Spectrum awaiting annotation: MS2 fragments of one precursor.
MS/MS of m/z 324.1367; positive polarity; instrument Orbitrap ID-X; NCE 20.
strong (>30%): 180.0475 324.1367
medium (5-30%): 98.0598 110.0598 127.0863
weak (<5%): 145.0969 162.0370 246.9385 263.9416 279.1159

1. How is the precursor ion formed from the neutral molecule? [M+H]+
2. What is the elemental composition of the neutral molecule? C15H21N3O3S
3. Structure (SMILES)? NC(=O)C1(O)CCN(C(=O)c2scnc2C2CCCC2)CC1
